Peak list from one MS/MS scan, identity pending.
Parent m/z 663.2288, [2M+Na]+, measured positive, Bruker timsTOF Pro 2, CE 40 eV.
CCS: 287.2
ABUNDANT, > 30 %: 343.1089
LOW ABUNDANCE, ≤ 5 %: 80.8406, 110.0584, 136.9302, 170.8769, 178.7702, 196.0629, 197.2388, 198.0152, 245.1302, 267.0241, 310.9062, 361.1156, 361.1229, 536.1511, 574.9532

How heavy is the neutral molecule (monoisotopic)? 320.1195
Precursor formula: C32H40N4NaO6S2+
Assign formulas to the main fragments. 343.1089 C16H20N2NaO3S+
Interpret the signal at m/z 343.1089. C16H20N2NaO3S+
Empirical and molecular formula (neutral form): C16H20N2O3S
Determine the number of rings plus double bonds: 8
Predicted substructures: amide; lactam; thioether; benzene ring
Give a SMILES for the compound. CCSC1CCCC1NC(=O)c1cccc2c1NC(=O)CO2
Common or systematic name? N-[2-(ethylsulfanyl)cyclopentyl]-3-oxo-3,4-dihydro-2H-1,4-benzoxazine-5-carboxamide
